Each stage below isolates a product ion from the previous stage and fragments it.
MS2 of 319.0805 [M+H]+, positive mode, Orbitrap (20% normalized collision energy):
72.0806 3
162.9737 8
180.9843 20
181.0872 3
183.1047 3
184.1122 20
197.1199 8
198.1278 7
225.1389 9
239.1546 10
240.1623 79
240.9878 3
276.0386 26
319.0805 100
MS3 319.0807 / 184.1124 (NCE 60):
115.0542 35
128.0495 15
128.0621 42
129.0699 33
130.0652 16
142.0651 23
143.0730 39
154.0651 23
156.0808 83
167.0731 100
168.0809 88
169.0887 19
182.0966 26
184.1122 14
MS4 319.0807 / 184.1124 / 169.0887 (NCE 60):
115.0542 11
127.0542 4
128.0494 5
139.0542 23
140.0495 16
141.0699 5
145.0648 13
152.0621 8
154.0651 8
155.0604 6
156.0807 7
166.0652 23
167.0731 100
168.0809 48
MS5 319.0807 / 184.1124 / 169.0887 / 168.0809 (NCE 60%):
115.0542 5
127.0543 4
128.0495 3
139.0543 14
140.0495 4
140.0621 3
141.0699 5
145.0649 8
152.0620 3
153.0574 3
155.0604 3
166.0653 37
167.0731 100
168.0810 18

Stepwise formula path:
C16H20BrN2+, minus C3H6BrN gives C13H14N+, minus CH3 gives C12H11N+, minus H gives C12H10N+
Best-fit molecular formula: C16H19BrN2
Which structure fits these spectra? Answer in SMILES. CCN1CCn2c3c(c4cc(Br)ccc42)CCCC31
Exam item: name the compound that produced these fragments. Antidepressant agent 1
